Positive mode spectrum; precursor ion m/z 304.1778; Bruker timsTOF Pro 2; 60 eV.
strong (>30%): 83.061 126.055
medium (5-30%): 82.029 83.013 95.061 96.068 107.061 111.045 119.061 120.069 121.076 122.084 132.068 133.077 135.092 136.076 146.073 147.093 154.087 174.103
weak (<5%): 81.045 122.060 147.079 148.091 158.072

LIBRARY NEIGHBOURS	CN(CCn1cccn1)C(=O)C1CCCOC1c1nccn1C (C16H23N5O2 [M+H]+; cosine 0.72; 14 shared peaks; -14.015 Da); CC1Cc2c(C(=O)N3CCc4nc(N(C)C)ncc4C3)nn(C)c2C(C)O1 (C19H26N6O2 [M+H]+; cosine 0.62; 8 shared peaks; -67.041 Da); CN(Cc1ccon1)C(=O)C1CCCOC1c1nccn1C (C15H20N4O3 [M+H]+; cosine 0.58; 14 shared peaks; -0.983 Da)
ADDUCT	[M+H]+
NEUTRAL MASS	303.1695
FORMULA	C15H21N5O2
FRAGMENTS	154.087 C8H12NO2+; 126.055 C6H8NO2+; 83.061 C4H7N2+
NAME	(2R,3R)-N-[2-(1H-imidazol-1-yl)ethyl]-2-(1-methyl-1H-imidazol-2-yl)oxane-3-carboxamide
SMILES	Cn1ccnc1C1OCCCC1C(=O)NCCn1ccnc1
